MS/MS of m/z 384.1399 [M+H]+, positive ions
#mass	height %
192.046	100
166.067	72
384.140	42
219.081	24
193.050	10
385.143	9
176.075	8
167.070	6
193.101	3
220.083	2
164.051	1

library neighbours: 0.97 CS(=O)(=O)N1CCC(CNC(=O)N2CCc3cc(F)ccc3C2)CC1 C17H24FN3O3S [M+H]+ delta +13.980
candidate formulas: C17H22FN3O4S (+2.9 ppm), C16H24ClF2NO5 (+4.0 ppm), C12H25N5O5S2 (+7.6 ppm), C16H30ClNO3S2 (-7.7 ppm), C13H18FN9O2S (+9.9 ppm); 112 CHNOPSFCl formulas within 10 ppm
formula: C17H22FN3O4S
name: 7-fluoro-N-[(1-methanesulfonylpiperidin-4-yl)methyl]-4-methoxy-1H-indole-2-carboxamide
smiles: COc1ccc(F)c2[nH]c(C(=O)NCC3CCN(S(C)(=O)=O)CC3)cc12
instrument: Bruker timsTOF Pro 2
collision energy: 20 eV
ccs: 186.9
